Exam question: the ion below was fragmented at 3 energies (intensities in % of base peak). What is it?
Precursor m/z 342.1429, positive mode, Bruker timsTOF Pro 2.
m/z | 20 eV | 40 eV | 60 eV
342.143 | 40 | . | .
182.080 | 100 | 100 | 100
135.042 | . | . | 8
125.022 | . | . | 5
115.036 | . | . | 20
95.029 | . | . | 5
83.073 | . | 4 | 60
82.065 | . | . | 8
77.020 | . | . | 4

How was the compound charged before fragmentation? [M+H]+. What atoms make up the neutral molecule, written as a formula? C16H18F3N3O2. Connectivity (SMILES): N#Cc1ccc(NC(=O)CCN2CCCC2C(O)C(F)(F)F)cc1.
